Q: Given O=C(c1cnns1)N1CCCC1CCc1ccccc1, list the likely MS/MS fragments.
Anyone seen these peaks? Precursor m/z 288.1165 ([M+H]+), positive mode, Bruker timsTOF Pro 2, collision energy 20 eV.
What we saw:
strong (>30%): 98.061 [C5H8NO+] 202.123 [C13H16NO+] 288.117 [C15H18N3OS+]
medium (5-30%): 70.066 [C4H8N+] 91.055 [C7H7+] 117.070 [C9H9+] 174.128 [C12H16N+]
weak (<5%): 156.049 157.102 [C12H13+] 159.118 [C12H15+] 184.113 [C13H14N+] 232.116
Collision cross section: 162.3
